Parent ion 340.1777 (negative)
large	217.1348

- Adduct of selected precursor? [M-H]-
- Neutral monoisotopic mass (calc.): 341.1852
- Which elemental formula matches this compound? C18H23N5O2
- What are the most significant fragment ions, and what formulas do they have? 217.1348 C13H17N2O-
- Top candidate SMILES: Cc1ccccc1C(=O)NC1CCN(C(=O)Nc2cnn(C)c2)CC1
- Instrument: Bruker timsTOF Pro 2
- CE: 20 eV
- CCS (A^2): 194.9
